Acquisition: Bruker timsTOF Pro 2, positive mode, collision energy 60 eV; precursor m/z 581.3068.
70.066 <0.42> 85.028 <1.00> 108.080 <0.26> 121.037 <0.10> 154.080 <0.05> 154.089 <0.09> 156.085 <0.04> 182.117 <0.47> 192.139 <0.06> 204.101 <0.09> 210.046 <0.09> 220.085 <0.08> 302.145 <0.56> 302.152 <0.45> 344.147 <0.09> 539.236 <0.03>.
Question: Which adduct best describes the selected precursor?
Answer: [2M+Na]+
Question: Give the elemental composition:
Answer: C14H21N3O3
Question: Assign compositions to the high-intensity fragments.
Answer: 182.117 C10H16NO2+; 121.037 C4H6N2NaO+; 108.080 C7H10N+; 85.028 C4H5O2+; 70.066 C4H8N+
Question: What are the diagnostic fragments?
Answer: 70.066 = pyrrolinium (proline/pyrrolidine immonium)
Question: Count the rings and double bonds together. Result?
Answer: 6
Question: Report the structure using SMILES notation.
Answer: CCOC1CC1C(=O)N1CCCC1c1noc(CC)n1
